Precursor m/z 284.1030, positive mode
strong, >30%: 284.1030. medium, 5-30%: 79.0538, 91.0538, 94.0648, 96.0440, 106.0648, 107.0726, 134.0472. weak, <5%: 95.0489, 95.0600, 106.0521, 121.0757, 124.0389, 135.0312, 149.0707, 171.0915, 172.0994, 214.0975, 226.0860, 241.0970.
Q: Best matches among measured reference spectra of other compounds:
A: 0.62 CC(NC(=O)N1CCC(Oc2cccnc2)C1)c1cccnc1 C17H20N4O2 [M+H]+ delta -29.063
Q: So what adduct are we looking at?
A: [M+H]+
Q: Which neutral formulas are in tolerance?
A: C15H13N3O3 (+0.1 ppm), C7H15ClFN7O2 (-0.9 ppm), C10H16F3N3OS (-3.2 ppm); 15 CHNOPSFCl formulas within 5 ppm
Q: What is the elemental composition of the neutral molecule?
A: C15H13N3O3
Q: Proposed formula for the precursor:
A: C15H14N3O3+
Q: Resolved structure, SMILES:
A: c1(-n2c(-c3ccc(O)cc3O)n[nH]c2=O)ccc(C)cc1
Q: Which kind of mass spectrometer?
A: Orbitrap ID-X, MSn scans merged into one pseudo-MS2
Q: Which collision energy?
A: NCE 15/20/40/60 merged
